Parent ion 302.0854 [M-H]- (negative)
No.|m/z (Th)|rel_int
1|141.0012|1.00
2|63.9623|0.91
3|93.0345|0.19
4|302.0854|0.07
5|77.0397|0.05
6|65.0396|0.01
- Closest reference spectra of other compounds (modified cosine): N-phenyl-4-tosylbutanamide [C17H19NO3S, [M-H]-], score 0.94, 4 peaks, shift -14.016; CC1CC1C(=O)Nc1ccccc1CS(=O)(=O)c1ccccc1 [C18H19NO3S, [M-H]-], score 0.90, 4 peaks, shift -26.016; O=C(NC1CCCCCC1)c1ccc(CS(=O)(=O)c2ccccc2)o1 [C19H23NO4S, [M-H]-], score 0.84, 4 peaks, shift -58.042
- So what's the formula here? C16H17NO3S
- Major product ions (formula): 141.0012 C6H5O2S-; 77.0397 C6H5-; 63.9623 O2S-
- What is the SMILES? C(CC(=O)Nc1ccccc1C)S(=O)(=O)c1ccccc1
- MS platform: Orbitrap ID-X, MSn scans merged into one pseudo-MS2
- Collision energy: merged NCE 20/30/40/60
